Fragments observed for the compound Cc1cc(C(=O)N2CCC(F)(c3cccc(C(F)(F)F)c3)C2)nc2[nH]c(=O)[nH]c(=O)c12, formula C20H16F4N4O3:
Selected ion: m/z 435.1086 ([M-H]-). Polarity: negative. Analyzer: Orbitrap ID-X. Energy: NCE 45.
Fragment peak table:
- Intense: 202.0251 212.0685 [C11H9F3N-]
- Moderate: 41.9981 [CNO-] 185.0577 [C10H8F3-] 192.0624 [C11H8F2N-] 203.0329 372.0961
- Faint: 176.0459 [C8H6N3O2-] 202.0597 210.0530 [C11H7F3N-] 415.1024 [C20H14F3N4O3-]
